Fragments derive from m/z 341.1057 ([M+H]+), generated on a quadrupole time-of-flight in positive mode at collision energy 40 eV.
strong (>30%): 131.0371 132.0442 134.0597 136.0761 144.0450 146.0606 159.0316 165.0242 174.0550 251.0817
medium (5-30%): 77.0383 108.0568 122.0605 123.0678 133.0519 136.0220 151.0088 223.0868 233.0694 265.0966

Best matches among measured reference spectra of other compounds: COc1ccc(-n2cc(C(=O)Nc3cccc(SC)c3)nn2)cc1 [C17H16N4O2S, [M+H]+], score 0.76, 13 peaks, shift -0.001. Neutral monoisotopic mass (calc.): 340.0994. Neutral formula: C17H16N4O2S. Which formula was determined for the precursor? C17H17N4O2S+. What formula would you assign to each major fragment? 136.0220 C7H6NS+; 122.0605 C7H8NO+; 77.0383 C6H5+. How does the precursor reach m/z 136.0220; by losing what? C10H11N3O2. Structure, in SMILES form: COc1ccc(-n2cc(C(=O)Nc3ccccc3SC)nn2)cc1.
